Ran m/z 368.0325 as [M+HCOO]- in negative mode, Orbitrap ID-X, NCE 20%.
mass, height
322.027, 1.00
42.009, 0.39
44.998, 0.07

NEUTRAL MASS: 323.0341
PRECURSOR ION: C14H12Cl2N5O3-
FRAGMENTS: 322.027 C13H10Cl2N5O-
NEUTRAL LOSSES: CH2O2 (formic acid from the adduct) to 322.027
FORMULA: C13H11Cl2N5O
RDBE: 10
GROUPS: aniline nitrogen; benzene ring; furan; aryl chloride
SMILES: Cn1nnnc1NCc1ccc(-c2ccc(Cl)cc2Cl)o1
